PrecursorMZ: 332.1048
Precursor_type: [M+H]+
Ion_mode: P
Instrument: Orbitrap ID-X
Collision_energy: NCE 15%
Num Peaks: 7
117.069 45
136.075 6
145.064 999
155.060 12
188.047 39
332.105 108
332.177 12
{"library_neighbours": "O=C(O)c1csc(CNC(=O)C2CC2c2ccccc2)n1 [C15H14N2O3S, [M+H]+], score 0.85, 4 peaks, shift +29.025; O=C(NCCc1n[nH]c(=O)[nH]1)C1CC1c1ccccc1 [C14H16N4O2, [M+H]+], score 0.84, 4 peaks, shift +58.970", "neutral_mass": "331.0975", "formula": "C18H18ClNO3", "precursor_ion": "C18H19ClNO3+", "fragments": "188.047 C8H11ClNO2+, 145.064 C10H9O+, 117.069 C9H9+", "rdbe": "10", "smiles": "COc1cc(NC(=O)C2CC2c2ccccc2)c(OC)cc1Cl"}
